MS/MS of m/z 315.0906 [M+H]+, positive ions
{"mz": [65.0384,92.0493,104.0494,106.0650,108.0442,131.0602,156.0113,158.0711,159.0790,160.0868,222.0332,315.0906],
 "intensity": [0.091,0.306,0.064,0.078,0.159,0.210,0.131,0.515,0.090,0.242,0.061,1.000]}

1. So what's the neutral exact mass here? 314.0837
2. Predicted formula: C15H14N4O2S
3. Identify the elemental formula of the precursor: C15H15N4O2S+
4. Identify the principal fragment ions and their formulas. 222.0332 C9H8N3O2S+; 160.0868 C9H10N3+; 159.0790 C9H9N3+; 158.0711 C9H8N3+; 156.0113 C6H6NO2S+; 92.0493 C6H6N+
5. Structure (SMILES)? Nc1ccc(S(=O)(=O)Nc2ccnn2-c2ccccc2)cc1
6. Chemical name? sulfaphenazole
7. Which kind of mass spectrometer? Orbitrap ID-X, MSn scans merged into one pseudo-MS2
8. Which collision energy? merged NCE 15/20/30/40/60
